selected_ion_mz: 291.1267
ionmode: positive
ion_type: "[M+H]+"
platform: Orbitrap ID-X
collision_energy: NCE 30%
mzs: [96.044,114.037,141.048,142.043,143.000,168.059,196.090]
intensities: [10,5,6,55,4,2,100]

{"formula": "C14H18N4OS", "fragments": "196.090 C9H14N3S+; 142.043 C5H8N3S+; 141.048 C6H9N2S+; 96.044 C5H6NO+", "smiles": "CCc1nsc(N2CCC(Oc3ccccn3)CC2)n1"}
